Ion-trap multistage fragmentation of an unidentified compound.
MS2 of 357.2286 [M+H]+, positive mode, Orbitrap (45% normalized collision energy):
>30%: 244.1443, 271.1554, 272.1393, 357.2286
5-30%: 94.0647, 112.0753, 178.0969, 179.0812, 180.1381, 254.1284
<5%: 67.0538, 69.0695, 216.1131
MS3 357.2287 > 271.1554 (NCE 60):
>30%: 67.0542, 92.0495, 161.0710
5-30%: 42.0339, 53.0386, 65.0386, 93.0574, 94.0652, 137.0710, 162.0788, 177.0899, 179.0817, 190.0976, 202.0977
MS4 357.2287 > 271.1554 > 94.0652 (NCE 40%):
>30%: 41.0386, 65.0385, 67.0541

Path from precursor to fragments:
C20H29N4O2+ -(C5H10O)-> C15H19N4O+ -(C9H11N3O)-> C6H8N+
Proposed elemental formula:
C20H28N4O2
Q: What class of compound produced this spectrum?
Organoheterocyclic compounds / Furo2,3-dpyrimidines
Structure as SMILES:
C1CC(C(=O)NC2CCCC2)CN(c2nc(C)nc3oc(C)c(C)c23)C1
Best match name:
N-CYCLOPENTYL-1-{2,5,6-TRIMETHYLFURO[2,3-D]PYRIMIDIN-4-YL}PIPERIDINE-3-CARBOXAMIDE
